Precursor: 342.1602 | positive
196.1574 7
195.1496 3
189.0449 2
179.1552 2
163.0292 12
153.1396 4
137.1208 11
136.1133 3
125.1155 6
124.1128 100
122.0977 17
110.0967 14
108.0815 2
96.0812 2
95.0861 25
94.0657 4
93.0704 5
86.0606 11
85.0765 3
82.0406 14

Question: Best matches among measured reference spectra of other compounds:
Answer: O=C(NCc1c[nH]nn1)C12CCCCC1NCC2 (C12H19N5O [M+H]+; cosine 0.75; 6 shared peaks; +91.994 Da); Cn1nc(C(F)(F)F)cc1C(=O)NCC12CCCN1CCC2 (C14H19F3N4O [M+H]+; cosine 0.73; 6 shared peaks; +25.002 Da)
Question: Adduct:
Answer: [M+H]+
Question: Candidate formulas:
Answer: C14H21ClFN7 (-0.5 ppm), C11H24FN5O4S (-1.1 ppm), C14H23N5O3S (+2.2 ppm), C11H21F2N5O5 (+5.4 ppm); 45 CHNOPSFCl formulas within 10 ppm
Question: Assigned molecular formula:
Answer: C14H23N5O3S
Question: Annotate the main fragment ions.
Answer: 124.1128 C8H14N+; 122.0977 C8H12N+; 110.0967 C7H12N+; 95.0861 C7H11+; 82.0406 C3H4N3+
Question: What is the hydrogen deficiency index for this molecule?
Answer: 6
Question: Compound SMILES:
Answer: CC(=O)N1CCN(S(=O)(=O)c2cnnn2C)CC12CCCCC2
Question: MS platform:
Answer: Bruker timsTOF Pro 2
Question: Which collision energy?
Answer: 40 eV
Question: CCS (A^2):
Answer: 176.1
